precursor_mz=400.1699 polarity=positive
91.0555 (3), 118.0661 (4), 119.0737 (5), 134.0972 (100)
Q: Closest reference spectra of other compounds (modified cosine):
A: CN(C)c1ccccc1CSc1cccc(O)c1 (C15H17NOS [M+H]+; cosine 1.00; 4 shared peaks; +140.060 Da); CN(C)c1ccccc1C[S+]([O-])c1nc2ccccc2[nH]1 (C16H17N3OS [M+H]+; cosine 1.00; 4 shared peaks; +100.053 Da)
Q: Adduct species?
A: [M+H]+
Q: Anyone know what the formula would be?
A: C21H25N3O3S
Q: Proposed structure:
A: Cc1cccc(N2CCN(S(=O)(=O)c3ccc4c(c3)CCCC(=O)N4)CC2)c1
Q: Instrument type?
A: Bruker timsTOF Pro 2
Q: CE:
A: 60 eV
Q: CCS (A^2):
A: 202.9
